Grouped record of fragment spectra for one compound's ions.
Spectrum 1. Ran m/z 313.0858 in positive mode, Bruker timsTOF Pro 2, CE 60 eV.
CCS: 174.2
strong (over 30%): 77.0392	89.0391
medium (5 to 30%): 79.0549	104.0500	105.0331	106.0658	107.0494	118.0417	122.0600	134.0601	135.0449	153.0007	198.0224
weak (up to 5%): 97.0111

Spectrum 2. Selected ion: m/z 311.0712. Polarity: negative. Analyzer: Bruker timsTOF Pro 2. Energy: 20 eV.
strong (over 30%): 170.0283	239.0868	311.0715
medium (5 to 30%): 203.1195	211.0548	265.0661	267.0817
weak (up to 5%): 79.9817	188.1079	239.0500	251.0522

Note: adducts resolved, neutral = 312.0785 from 313.0858 as [M+H]+, 312.0785 from 311.0712 as [M-H]-.
formula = C13H16N2O5S
fragments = from the [M-H]- precursor, 267.0817 C12H15N2O3S-, 265.0661 C12H13N2O3S-, 239.0868 C11H15N2O2S-, 211.0548 C9H11N2O2S-, 170.0283 C7H8NO2S-
smiles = Cc1cc(C(=O)N2CCCC2C(=O)O)ccc1S(N)(=O)=O
name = (2R)-1-(3-methyl-4-sulfamoylbenzoyl)pyrrolidine-2-carboxylic acid
